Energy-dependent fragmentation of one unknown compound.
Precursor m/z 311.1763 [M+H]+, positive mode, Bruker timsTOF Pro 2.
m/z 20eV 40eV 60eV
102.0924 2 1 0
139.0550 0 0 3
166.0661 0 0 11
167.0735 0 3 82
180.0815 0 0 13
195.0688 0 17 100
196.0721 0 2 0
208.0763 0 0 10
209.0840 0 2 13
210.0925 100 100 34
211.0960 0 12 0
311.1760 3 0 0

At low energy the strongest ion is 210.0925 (C14H12NO+), but at high energy 195.0688 (C13H9NO+) outgrows it.
{"fragments": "210.0925 C14H12NO+, 209.0840 C14H11NO+, 195.0688 C13H9NO+, 180.0815 C13H10N+, 167.0735 C12H9N+, 166.0661 C12H8N+", "formula": "C19H22N2O2", "smiles": "Cc1ccc(Nc2ccccc2C(=O)N2CCC(CO)C2)cc1"}
